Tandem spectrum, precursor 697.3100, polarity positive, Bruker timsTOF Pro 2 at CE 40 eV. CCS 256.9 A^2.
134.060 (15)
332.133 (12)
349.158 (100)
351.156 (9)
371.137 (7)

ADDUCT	[2M+H]+
NEUTRAL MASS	348.1508
FORMULA	C18H24N2O3S
FRAGMENTS	349.158 C18H25N2O3S+; 332.133 C18H22NO3S+; 134.060 C8H8NO+
SMILES	C(c1ccc(C(N)=O)cc1)N1C2CC3CCC2(CS1(=O)=O)C3(C)C
